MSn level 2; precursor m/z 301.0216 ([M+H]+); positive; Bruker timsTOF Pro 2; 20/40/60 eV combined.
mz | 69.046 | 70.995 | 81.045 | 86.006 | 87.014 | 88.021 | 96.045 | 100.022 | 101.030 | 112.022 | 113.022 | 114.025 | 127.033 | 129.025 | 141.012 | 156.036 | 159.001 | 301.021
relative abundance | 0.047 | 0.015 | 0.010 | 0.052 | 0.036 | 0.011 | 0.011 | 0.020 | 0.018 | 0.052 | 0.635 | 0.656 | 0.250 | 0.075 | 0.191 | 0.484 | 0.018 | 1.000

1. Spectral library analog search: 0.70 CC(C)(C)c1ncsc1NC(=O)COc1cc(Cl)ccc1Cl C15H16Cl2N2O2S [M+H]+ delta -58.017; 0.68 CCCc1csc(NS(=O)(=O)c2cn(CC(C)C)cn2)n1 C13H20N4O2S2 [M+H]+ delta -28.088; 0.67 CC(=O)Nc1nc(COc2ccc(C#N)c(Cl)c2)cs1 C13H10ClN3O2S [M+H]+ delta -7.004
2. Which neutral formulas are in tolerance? C7H13ClF3O5P (+0.7 ppm), C12H10ClFN2O2S (+2.6 ppm), C7H4F4N4O5 (+8.5 ppm); 76 CHNOPSFCl formulas within 10 ppm
3. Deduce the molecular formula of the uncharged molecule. C12H10ClFN2O2S
4. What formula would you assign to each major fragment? 156.036 C6H8N2OS+; 127.033 C5H7N2S+; 114.025 C4H6N2S+
5. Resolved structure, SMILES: Cc1ncsc1NC(=O)COc1ccc(F)c(Cl)c1
